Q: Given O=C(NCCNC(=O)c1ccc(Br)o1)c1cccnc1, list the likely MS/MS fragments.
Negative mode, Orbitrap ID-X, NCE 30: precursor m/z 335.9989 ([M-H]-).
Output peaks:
mz,intensity,formula
41.998,100,CNO-
65.003,4,C4HO-
78.918,82,Br-
187.935,4,C5H3BrNO2-
190.061,10,C9H8N3O2-
335.997,5,C13H11BrN3O3-
